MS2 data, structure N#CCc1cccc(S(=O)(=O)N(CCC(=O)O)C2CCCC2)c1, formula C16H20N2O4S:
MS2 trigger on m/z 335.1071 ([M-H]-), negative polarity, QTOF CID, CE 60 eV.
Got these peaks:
strong (>30%): 116.051 [C8H6N-] 131.061
medium (5-30%): 63.962 [O2S-] 64.971 [HO2S-] 148.045 [C5H10NO2S-] 195.022 197.108 199.123
Ion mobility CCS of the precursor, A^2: 174.3
